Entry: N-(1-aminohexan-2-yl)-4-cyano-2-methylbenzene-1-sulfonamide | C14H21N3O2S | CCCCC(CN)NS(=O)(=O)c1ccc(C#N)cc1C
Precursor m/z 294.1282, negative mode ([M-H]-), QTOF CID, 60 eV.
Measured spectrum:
Major (> 30 %): m/z 116.0512 / 132.0456
Moderate (5–30 %): m/z 134.0074 / 131.0377 / 131.0616 / 162.0020
Minor (≤ 5 %): m/z 64.9696 / 63.9613 / 118.0304 / 141.0461
CCS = 165.7
